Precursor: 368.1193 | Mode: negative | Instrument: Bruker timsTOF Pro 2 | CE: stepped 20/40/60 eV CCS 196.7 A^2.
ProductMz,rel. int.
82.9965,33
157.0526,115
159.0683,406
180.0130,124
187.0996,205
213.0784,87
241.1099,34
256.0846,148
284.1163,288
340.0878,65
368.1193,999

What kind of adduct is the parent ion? [M-H]-
Monoisotopic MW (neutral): 369.1259
What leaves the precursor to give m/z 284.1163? C4H4S
Suggest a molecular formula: C18H19N5O2S
Structural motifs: amide, pyridine, thiophene
Proposed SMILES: CC(NC(=O)c1cccs1)C(=O)Nc1ccc2nnc(C3CCC3)n2c1
